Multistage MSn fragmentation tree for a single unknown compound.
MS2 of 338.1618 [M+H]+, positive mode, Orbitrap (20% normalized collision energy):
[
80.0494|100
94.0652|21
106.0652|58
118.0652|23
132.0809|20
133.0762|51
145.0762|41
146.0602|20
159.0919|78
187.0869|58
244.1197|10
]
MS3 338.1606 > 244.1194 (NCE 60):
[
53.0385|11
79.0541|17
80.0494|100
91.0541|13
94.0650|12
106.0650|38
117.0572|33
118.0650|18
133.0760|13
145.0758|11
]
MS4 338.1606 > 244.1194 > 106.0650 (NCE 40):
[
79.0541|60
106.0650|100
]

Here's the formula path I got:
C18H20N5O2+ -(C6H6O)-> C12H14N5O+
Formula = C18H19N5O2
Smiles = O=C(Cn1cccc1)N1CC(n2cc(COc3ccccc3)nn2)C1
